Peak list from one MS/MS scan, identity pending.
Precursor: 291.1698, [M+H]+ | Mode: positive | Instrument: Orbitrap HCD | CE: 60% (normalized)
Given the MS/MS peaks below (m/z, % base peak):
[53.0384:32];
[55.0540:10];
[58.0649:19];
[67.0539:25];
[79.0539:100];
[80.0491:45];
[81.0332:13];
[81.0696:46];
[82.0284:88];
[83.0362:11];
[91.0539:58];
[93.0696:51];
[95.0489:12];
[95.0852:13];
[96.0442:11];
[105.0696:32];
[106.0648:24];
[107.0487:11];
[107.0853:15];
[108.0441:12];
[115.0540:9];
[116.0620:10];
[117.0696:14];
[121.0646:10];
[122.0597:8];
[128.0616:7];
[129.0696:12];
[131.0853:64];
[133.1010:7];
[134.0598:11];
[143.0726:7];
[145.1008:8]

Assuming [M+H]+, what neutral mass results? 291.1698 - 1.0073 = 290.1625 Da.
8 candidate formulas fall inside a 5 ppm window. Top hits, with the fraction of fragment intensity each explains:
C11H23ClN6O +1.2 ppm, 62%
C10H23N6O2P +1.8 ppm, 84%
C16H22N2O3 -1.8 ppm, 100%
C9H19FN8O2 +3.5 ppm, 96%
C9H22N8OS -4.2 ppm, 81%
Preferred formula C16H22N2O3 -- -1.8 ppm, RDBE 7, strongest fragment support.
Diagnostic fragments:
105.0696 C8H9+, loss of C8H14N2O3
93.0696 C7H9+, loss of C9H14N2O3
91.0539 C7H7+, loss of C9H16N2O3
82.0284 C4H4NO+, loss of C12H19NO2
81.0696 C6H9+, loss of C10H14N2O3
80.0491 C5H6N+, loss of C11H17NO3
79.0539 C6H7+, loss of C10H16N2O3
67.0539 C5H7+, loss of C11H16N2O3
53.0384 C4H5+, loss of C12H18N2O3
These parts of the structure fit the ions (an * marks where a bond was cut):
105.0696 *CC=CC=CC=C(*)C
93.0696 *C=CC=CC=C(*)C
91.0539 *C=CC=CC=C(*)C
82.0284 *Cc1cnco1
Pretty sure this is Phthoxazolin, C16H22N2O3, SMILES c1ncc(CC=CC=CC=C(C)C(O)C(C)(C)C(N)=O)o1.
So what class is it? Fatty amides
Occurrence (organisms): Streptomyces avermitilis, Streptomyces albus
